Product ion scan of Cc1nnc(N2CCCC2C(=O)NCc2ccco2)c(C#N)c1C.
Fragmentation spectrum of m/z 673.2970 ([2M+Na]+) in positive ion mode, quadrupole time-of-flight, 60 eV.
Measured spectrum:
{201.115, 999}; {348.143, 930}; {229.110, 268}; {184.080, 56}; {165.069, 50}
Collision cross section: 250.2
